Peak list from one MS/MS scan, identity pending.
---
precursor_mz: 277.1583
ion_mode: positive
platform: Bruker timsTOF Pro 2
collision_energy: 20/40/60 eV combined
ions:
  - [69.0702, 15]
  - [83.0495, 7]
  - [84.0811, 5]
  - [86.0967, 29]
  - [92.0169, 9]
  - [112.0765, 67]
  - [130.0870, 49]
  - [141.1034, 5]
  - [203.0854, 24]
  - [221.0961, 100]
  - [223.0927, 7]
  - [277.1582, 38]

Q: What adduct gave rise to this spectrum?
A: [M+H]+
Q: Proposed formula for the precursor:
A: C12H25N2O3S+
Q: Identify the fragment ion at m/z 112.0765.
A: C6H10NO+
Q: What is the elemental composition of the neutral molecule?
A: C12H24N2O3S
Q: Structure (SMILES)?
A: CC1CCN(C(=O)NCCS(=O)(=O)C(C)(C)C)C1
